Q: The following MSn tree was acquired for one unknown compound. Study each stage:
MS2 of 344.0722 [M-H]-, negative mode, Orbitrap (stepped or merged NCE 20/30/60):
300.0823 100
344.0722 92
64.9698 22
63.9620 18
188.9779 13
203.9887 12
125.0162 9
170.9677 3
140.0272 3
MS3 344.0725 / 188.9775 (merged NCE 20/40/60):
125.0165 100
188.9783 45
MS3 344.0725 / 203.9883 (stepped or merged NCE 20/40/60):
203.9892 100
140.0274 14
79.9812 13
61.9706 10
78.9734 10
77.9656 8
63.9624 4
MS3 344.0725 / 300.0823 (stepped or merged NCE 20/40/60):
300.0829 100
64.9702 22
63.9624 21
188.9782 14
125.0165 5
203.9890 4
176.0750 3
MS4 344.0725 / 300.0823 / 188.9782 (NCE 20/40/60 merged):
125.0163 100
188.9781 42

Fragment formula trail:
C15H19ClNO4S-, minus C8H13NO2 gives C7H6ClO2S-
C15H19ClNO4S-, minus C8H12O2 gives C7H7ClNO2S-
C15H19ClNO4S-, minus CO2 gives C14H19ClNO2S-, minus C7H13N gives C7H6ClO2S-
Anyone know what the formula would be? C15H20ClNO4S. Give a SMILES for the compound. Clc1ccc(C)c(S(=O)(=O)N2CCCC(CCC(=O)O)C2)c1.
